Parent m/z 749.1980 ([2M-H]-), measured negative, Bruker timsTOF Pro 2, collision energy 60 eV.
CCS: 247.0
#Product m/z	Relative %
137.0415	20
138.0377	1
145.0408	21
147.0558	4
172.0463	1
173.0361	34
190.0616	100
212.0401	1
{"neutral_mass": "375.1031", "formula": "C18H15F2N3O4", "fragments": "190.0616 C9H8N3O2-, 173.0361 C9H5N2O2-, 145.0408 C8H5N2O-", "groups": "carboxylic acid; amide; benzene ring; imidazole; aryl fluoride", "smiles": "O=C(O)CC(NC(=O)Cn1c(=O)[nH]c2ccccc21)c1ccc(F)cc1F"}
